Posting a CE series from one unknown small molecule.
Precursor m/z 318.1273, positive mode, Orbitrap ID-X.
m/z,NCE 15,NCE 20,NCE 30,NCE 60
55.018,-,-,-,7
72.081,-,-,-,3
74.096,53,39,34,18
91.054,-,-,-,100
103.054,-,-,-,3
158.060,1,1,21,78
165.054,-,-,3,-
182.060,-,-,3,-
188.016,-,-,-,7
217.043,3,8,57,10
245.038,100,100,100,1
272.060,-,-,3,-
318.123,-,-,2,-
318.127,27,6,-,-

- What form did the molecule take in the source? [M+H]+
- Fragment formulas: 245.038 C12H9N2O2S+, 217.043 C11H9N2OS+, 74.096 C4H12N+
- Elemental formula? C16H19N3O2S
- Structure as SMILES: CCN(CC)C(=O)CSc1nc(=O)cc(-c2ccccc2)[nH]1
